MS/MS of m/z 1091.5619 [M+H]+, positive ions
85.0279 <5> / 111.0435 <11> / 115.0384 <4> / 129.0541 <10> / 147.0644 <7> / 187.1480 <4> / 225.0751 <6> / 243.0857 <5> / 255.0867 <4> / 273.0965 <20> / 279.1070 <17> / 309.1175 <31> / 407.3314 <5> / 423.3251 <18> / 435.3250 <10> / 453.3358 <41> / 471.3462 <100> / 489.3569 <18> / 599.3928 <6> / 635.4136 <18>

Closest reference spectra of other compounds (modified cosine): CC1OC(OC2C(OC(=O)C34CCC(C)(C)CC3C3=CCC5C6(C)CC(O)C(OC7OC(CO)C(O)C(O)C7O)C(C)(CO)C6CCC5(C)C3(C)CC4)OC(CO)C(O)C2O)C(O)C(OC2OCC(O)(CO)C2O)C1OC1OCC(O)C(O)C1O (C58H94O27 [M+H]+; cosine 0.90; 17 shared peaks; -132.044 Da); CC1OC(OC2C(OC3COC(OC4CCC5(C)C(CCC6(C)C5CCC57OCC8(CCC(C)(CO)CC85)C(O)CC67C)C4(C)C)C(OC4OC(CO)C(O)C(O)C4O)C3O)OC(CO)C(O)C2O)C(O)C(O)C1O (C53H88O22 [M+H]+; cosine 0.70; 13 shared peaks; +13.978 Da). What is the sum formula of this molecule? C53H86O23. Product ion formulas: 635.4136 C36H59O9+; 599.3928 C36H55O7+; 309.1175 C12H21O9+; 279.1070 C11H19O8+; 273.0965 C12H17O7+; 243.0857 C11H15O6+; 147.0644 C6H11O4+; 129.0541 C6H9O3+. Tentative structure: CC1OC(OC2C(OC(=O)C34CCC(C)(C)CC3C3=CCC5C6(C)CC(O)C(OC7OC(CO)C(O)C(O)C7O)C(C)(CO)C6CCC5(C)C3(C)CC4)OC(CO)C(O)C2O)C(O)C(O)C1OC1OCC(O)C(O)C1O. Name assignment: Polygalasaponin F. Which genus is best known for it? Polygala. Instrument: Orbitrap ID-X. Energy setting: 15% (normalized).
